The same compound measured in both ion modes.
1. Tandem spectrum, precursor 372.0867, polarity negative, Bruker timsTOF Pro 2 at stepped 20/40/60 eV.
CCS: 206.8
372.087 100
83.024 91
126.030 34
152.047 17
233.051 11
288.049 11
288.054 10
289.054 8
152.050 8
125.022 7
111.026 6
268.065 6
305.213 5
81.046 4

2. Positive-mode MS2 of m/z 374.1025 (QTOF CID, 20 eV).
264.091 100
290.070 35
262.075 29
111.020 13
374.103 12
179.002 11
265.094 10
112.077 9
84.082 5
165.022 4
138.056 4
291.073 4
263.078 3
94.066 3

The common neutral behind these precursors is 373.0940 from 372.0867 as [M-H]-; 373.0952 from 374.1025 as [M+H]+.
- What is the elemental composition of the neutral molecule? C17H16ClN5O3
- Base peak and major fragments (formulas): from the [M+H]+ precursor, 290.070 C14H13ClN3O2+, 264.091 C13H15ClN3O+, 262.075 C13H13ClN3O+, 179.002 C8H4ClN2O+, 111.020 C4H3N2O2+
- Elucidated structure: O=C(Nc1ccon1)N1CCCC(c2nc(-c3ccc(Cl)cc3)no2)C1
